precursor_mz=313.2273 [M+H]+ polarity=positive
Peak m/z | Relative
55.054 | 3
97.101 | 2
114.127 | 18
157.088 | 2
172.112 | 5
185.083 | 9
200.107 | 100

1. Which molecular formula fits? C20H28N2O
2. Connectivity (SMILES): CCc1ccc2[nH]c(C)c(CN3CCCCC3CC)c(=O)c2c1
3. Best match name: 6-ethyl-3-[(2-ethyl-1-piperidinyl)methyl]-2-methyl-4-quinolinol
4. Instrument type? Orbitrap ID-X
5. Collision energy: NCE 60
